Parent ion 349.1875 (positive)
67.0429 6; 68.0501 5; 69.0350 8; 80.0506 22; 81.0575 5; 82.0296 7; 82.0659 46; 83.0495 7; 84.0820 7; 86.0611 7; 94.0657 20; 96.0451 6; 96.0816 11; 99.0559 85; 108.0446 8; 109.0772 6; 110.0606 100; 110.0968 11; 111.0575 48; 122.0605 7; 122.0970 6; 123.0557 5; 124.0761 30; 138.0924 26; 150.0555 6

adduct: [M+H]+
candidate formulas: C17H24N4O4 (+1.3 ppm), C15H29N2O5P (-3.4 ppm), C16H27F2N2O2P (+6.9 ppm); 38 CHNOPSFCl formulas within 10 ppm
formula: C17H24N4O4
smiles: CCc1noc(CC)c1CC(=O)NC1COCC1Oc1cnn(C)c1
instrument: Bruker timsTOF Pro 2
collision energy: 60 eV
ccs: 175.1
